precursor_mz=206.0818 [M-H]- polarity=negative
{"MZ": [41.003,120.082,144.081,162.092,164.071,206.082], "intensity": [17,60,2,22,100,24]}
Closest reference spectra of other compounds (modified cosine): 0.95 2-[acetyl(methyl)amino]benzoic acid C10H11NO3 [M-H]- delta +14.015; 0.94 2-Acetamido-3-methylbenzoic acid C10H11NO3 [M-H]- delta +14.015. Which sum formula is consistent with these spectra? C11H13NO3. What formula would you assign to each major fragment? 164.071 C9H10NO2-; 162.092 C10H12NO-; 120.082 C8H10N-; 41.003 C2HO-. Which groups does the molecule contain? carboxylic acid; amide; benzene ring. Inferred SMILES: C(C)(=O)Nc1c(C)cc(C)cc1C(=O)O. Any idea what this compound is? 2-acetamido-3,5-dimethylbenzoic acid. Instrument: Orbitrap ID-X. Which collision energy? 20% (normalized).
